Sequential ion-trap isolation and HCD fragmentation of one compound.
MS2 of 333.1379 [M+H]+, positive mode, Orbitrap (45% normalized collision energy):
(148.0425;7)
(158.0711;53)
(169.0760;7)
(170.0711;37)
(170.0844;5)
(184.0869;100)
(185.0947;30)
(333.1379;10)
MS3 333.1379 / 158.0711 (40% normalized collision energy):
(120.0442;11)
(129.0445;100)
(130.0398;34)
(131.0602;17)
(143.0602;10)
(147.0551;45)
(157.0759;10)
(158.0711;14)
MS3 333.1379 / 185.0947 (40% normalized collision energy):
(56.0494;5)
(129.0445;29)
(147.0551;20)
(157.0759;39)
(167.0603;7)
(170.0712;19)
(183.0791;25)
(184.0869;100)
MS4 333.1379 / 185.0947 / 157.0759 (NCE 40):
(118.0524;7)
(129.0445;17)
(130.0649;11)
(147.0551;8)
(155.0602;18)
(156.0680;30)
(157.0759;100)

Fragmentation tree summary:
C16H21N4O2S+, minus C7H13NO2S gives C9H8N3+
C16H21N4O2S+, minus C5H10NO2S gives C11H11N3+, minus CH2N gives C10H9N2+
FORMULA: C16H20N4O2S
SMILES: C(C1CN(c2cnc3ccccc3n2)C1)N(C)S(=O)(=O)C1CC1
